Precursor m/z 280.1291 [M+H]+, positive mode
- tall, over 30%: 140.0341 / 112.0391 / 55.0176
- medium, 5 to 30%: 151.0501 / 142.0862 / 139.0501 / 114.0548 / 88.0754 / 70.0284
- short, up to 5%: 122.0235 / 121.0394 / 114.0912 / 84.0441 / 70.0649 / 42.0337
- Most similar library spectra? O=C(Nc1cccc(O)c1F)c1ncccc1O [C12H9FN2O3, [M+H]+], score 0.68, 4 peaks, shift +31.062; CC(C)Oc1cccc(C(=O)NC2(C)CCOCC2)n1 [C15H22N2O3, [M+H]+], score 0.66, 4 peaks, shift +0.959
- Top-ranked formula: C13H17N3O4
- Deduced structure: c1(C(=O)NCCC(=O)N2CCOCC2)ncccc1O
- Instrument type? Orbitrap ID-X
- CE: NCE 60%
